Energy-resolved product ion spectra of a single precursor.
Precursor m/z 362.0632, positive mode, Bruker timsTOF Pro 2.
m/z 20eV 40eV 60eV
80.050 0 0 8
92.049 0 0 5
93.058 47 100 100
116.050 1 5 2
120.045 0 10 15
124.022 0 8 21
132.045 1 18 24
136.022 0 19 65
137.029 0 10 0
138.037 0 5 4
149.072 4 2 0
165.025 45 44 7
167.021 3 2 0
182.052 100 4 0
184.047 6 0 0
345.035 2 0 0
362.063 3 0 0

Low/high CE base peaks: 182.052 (C8H10N2OS+) / 93.058 (C6H7N+).
adduct	[M+H]+
formula	C16H15N3O3S2
smiles	Cc1cc(C#N)ccc1S(=O)(=O)Nc1ccccc1SCC(N)=O
